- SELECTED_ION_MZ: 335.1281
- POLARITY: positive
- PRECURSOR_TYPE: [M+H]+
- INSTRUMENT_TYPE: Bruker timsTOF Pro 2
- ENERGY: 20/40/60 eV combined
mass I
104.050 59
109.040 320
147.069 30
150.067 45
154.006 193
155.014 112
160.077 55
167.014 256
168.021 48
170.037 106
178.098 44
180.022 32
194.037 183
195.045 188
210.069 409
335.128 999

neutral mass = 334.1197
precursor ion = C16H20ClN4O2+
fragments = 210.069 C11H13ClNO+, 194.037 C10H9ClNO+, 170.037 C8H9ClNO+, 154.006 C7H5ClNO+, 109.040 C5H5N2O+
formula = C16H19ClN4O2
groups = amide; methoxy; aniline nitrogen; benzene ring; pyrrolidine; pyrazole; aryl chloride
smiles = COc1ccc(Cl)cc1N1CCC(NC(=O)c2cc(C)n[nH]2)C1
